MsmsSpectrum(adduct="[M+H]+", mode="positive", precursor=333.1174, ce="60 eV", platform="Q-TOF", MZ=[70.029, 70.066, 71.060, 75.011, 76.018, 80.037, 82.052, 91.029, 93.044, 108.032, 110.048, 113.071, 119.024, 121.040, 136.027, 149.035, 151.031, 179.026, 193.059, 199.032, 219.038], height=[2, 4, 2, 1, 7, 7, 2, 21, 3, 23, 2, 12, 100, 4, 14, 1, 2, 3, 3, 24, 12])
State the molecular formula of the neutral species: C13H15F3N4O3
Q: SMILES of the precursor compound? CC1C(=O)NCCN1C(=O)Nc1ccnc(OCC(F)(F)F)c1
